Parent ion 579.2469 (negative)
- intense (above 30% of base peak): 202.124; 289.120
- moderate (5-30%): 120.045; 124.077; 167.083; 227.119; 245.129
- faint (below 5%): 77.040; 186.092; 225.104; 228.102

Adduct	[2M-H]-
Neutral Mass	290.1267
Formula	C15H18N2O4
Fragments	289.120 C15H17N2O4-, 245.129 C14H17N2O2-, 202.124 C13H16NO-
Smiles	NC(=O)CC1CCCCN1C(=O)c1ccc(C(=O)O)cc1
Instrument	Bruker timsTOF Pro 2
Collision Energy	60 eV
Ccs	227.4
